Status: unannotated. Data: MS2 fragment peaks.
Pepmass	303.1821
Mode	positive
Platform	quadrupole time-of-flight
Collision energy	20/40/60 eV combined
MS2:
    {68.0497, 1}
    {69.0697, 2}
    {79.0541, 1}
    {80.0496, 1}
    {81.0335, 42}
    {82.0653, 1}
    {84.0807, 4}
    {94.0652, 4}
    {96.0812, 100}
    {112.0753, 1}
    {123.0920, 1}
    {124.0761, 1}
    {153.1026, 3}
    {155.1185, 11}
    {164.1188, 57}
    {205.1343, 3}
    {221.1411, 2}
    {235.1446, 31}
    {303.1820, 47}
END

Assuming [M+H]+, what neutral mass results? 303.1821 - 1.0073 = 302.1748 Da.
The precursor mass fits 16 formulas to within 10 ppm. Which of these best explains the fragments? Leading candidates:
C16H22N4O2 +1.8 ppm, 100%
C13H23FN4O3 -2.0 ppm, 87%
C9H19FN10O +6.9 ppm, 87%
best_formula=C16H22N4O2 ppm_error=+1.8 rdbe=8
Fragment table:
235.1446 C13H19N2O2+, loss of C3H4N2
164.1188 C9H14N3+, loss of C7H9NO2
155.1185 C8H15N2O+, loss of C8H8N2O
96.0812 C6H10N+, loss of C10H13N3O2
81.0335 C5H5O+, loss of C11H18N4O
Cleaved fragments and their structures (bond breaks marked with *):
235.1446 *CC1CCCN1CC(=O)N(C)Cc1ccco1
164.1188 *CN1CCCC1Cn1cccn1
96.0812 *CC1CCCN1C*
81.0335 *Cc1ccco1
Best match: CN(Cc1ccco1)C(=O)CN1CCCC1Cn1cccn1 [C16H22N4O2]
